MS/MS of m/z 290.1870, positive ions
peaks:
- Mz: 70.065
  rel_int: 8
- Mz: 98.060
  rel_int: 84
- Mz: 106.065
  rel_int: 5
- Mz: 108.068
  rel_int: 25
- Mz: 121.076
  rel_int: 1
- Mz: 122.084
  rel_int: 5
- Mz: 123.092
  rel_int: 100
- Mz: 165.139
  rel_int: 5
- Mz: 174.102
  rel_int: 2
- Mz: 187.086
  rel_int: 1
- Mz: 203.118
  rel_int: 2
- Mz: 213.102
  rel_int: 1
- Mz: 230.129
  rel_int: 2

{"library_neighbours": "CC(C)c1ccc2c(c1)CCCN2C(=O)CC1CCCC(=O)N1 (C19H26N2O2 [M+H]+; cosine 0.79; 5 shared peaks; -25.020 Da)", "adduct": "[M+H]+", "candidate_formulas": "C13H24FN3O3 (-1.5 ppm), C16H23N3O2 (+2.4 ppm), C11H24ClN7 (+5.4 ppm), C11H23F4N3O (+6.9 ppm); 9 CHNOPSFCl formulas within 10 ppm", "formula": "C16H23N3O2", "fragments": "123.092 C7H11N2+; 98.060 C5H8NO+; 70.065 C4H8N+", "smiles": "CC(C)N(C)c1cccc(NC(=O)C2CCCC(=O)N2)c1", "instrument": "Bruker timsTOF Pro 2", "collision_energy": "40 eV", "ccs": "177.4"}
